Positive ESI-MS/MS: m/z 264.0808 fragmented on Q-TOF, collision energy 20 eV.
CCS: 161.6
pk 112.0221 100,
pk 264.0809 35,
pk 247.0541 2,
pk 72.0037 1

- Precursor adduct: [M+H]+
- Empirical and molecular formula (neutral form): C12H13N3O2S
- Structure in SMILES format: Cc1csc(CNC(=O)c2cc(C3CC3)on2)n1
